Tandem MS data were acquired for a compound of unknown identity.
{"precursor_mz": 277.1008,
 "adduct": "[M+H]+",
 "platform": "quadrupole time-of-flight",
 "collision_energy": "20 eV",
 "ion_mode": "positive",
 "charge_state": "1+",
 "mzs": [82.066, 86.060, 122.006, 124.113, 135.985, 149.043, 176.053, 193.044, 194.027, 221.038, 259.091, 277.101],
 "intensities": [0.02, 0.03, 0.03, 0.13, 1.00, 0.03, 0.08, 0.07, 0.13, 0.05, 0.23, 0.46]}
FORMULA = C14H16N2O2S
NAME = 5-(2-cyclopropyl-6-methylmorpholine-4-carbonyl)thiophene-2-carbonitrile
SMILES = CC1CN(C(=O)c2ccc(C#N)s2)CC(C2CC2)O1
